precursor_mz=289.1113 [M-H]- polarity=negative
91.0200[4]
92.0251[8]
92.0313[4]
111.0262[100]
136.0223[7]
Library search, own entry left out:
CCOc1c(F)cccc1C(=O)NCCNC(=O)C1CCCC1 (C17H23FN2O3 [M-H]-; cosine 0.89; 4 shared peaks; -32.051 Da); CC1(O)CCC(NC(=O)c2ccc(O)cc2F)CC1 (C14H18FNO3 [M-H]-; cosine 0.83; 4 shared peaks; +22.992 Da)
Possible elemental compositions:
C8H21Cl2FN6 (-1.0 ppm), C14H15FN4O2 (+2.3 ppm), C8H17F3N4O4 (-5.6 ppm), C7H20F2N6S2 (+9.2 ppm), C8H20ClFN4O4 (+9.9 ppm); 30 CHNOPSFCl formulas within 10 ppm
Assigned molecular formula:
C14H15FN4O2
Double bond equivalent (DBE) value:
9
Any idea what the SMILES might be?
CCNC(=O)CNc1nccc(Oc2ccc(F)cc2)n1
Instrument:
Bruker timsTOF Pro 2
Energy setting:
40 eV
Collision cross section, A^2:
171.0
